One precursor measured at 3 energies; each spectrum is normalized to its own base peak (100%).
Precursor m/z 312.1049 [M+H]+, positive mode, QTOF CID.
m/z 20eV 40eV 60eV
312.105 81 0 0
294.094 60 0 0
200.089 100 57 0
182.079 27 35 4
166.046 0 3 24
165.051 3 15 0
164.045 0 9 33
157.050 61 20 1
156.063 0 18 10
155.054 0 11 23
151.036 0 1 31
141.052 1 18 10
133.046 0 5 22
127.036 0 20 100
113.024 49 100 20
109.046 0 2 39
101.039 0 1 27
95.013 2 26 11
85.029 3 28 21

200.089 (C10H12F2NO+) rules the low-energy spectrum, and 127.036 (C7H5F2+) rules the high-energy one.
{"fragments": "294.094 C15H14F2NO3+; 200.089 C10H12F2NO+; 182.079 C10H10F2N+; 166.046 C9H6F2N+; 165.051 C10H7F2+; 164.045 C10H6F2+; 157.050 C7H9O4+; 156.063 C8H8F2N+", "formula": "C15H15F2NO4", "smiles": "O1CCN(C(=O)C2CC2C(=O)O)CC1c1ccc(F)c(F)c1"}
